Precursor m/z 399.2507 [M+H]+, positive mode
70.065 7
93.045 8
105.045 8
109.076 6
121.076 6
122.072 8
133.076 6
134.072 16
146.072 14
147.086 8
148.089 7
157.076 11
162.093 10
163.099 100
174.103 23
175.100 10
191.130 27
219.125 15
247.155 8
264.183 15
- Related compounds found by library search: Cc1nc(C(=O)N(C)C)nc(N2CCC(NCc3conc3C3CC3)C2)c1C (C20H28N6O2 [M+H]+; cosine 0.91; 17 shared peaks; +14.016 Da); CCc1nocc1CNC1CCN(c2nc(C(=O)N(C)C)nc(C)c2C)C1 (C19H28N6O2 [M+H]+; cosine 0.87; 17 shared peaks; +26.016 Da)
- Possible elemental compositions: C13H32ClFN10O (+0.3 ppm), C21H30N6O2 (+1.0 ppm), C26H32F2O (+3.3 ppm), C22H39O2PS (+6.5 ppm), C20H37ClF2O3 (+8.8 ppm); 53 CHNOPSFCl formulas within 10 ppm
- Composition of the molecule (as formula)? C21H30N6O2
- Assigned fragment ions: 264.183 C13H22N5O+; 219.125 C11H15N4O+; 191.130 C10H15N4+; 174.103 C10H12N3+; 163.099 C8H11N4+; 157.076 C10H9N2+; 146.072 C8H8N3+; 134.072 C7H8N3+
- What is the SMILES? Cc1nc(C(=O)N(C)C)nc(N2CCC(NCc3conc3C3CCC3)C2)c1C
- MS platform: Bruker timsTOF Pro 2
- CE: 60 eV
- CCS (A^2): 188.5
